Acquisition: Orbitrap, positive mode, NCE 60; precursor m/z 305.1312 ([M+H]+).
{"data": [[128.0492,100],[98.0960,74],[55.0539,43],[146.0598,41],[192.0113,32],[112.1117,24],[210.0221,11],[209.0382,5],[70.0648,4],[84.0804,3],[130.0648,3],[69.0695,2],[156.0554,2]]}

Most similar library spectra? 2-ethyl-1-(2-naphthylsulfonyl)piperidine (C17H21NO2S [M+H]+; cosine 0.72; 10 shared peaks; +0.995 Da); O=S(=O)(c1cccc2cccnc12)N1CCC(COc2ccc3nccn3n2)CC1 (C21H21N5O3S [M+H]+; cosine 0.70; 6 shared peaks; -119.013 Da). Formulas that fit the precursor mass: C16H20N2O2S (-2.1 ppm), C7H22FN6O2PS (-2.4 ppm), C18H21ClO2 (+3.0 ppm); 23 CHNOPSFCl formulas within 5 ppm. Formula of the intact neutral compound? C16H20N2O2S. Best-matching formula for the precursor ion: C16H21N2O2S+. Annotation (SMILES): CC1CCCC(C)N1S(=O)(=O)c1cccc2cccnc12. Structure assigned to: 8-[(2,6-dimethyl-1-piperidinyl)sulfonyl]quinoline.
